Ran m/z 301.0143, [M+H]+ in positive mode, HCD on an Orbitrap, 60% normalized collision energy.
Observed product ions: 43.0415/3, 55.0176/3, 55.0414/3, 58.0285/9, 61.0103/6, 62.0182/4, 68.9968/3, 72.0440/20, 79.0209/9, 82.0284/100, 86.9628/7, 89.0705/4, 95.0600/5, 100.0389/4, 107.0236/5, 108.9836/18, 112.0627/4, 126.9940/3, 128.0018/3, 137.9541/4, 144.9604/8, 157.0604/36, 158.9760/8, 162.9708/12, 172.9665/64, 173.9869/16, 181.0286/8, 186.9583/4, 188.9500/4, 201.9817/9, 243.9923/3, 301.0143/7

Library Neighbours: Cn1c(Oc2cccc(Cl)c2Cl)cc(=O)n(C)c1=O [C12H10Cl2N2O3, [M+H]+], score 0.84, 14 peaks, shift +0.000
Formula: C12H10Cl2N2O3
Fragments: 162.9708 C6H5Cl2O+; 157.0604 C6H9N2O3+; 144.9604 C6H3Cl2+; 108.9836 C6H2Cl+; 107.0236 C5H3N2O+
Smiles: Cn1c(Oc2ccc(Cl)c(Cl)c2)cc(=O)n(C)c1=O
Name: 6-(3,4-dichlorophenoxy)-1,3-dimethyl-2,4(1H,3H)-pyrimidinedione
